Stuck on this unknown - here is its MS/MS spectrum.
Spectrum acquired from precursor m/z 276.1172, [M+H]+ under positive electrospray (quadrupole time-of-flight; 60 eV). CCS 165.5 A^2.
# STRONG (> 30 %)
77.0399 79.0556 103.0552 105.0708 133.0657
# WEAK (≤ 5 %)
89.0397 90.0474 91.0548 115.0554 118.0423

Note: [M+H]+ assumed; M = 276.1172 - 1.0073 = 275.1099 Da.
26 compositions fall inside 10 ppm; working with C14H17N3OS (+2.5 ppm; RDBE 8).
Fragment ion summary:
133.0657 C9H9O+, loss of C5H9N3S
115.0554 C9H7+, loss of C5H11N3OS
105.0708 C8H9+, loss of C6H9N3OS
103.0552 C8H7+, loss of C6H11N3OS
79.0556 C6H7+, loss of C8H11N3OS
77.0399 C6H5+, loss of C8H13N3OS; phenyl
The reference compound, CC(C)c1nnc(NCc2ccc3c(c2)CCO3)s1, has the formula C14H17N3OS.
